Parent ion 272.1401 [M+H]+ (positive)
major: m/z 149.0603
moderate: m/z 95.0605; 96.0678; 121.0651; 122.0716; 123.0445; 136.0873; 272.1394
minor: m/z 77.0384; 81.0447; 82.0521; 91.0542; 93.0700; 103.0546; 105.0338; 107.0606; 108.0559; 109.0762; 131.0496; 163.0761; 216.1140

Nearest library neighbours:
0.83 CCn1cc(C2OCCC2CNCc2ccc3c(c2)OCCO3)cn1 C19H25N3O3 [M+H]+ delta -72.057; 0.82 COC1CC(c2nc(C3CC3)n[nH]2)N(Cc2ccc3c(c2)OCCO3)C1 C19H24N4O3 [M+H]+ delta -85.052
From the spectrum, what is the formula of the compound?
C15H17N3O2
Elemental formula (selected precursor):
C15H18N3O2+
Peak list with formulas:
149.0603 C9H9O2+, 136.0873 C7H10N3+, 123.0445 C7H7O2+, 122.0716 C6H8N3+, 121.0651 C8H9O+, 96.0678 C5H8N2+, 95.0605 C5H7N2+, 77.0384 C6H5+
Contained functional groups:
tertiary amine, benzene ring, imidazole
Report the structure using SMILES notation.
c1cn2c(n1)CN(Cc1ccc3c(c1)OCCO3)CC2
Chemical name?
7-[(2,3-dihydro-1,4-benzodioxin-6-yl)methyl]-5H,6H,7H,8H-imidazo[1,2-a]pyrazine
Instrument:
Bruker timsTOF Pro 2
Which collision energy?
40 eV
CCS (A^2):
165.8
